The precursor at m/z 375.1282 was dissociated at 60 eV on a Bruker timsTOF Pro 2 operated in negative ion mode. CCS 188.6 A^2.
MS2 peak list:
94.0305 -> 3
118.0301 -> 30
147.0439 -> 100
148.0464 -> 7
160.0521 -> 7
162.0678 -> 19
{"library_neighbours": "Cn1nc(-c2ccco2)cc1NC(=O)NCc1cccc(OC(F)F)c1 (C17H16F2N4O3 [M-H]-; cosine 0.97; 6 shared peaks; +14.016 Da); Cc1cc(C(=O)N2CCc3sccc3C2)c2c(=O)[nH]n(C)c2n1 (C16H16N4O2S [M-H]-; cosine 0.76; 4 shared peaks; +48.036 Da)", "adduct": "[M-H]-", "neutral_mass": "376.1347", "formula": "C18H18F2N4O3", "precursor_ion": "C18H17F2N4O3-", "fragments": "162.0678 C8H8N3O-, 160.0521 C8H6N3O-, 147.0439 C9H7O2-, 118.0301 C7H4NO-", "name": "1-{[3-(2,2-difluoroethoxy)phenyl]methyl}-3-[3-(furan-2-yl)-1-methyl-1H-pyrazol-5-yl]urea", "smiles": "Cn1nc(-c2ccco2)cc1NC(=O)NCc1cccc(OCC(F)F)c1"}
